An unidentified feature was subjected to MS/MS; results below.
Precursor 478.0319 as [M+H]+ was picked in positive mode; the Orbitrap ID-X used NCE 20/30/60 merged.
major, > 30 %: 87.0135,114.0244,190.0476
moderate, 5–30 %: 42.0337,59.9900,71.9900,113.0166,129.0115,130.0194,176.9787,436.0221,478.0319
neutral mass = 477.0252
precursor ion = C15H14F6N3O4S2+
fragments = 436.0221 C13H12F6N3O3S2+, 190.0476 C8H7F3NO+, 114.0244 C4H6N2S+
neutral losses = C2H2O (ketene) to 436.0221
formula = C15H13F6N3O4S2
rdbe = 8
smiles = CC(=O)Nc1nc(C)c(S(=O)(=O)Nc2ccc(C(O)(C(F)(F)F)C(F)(F)F)cc2)s1
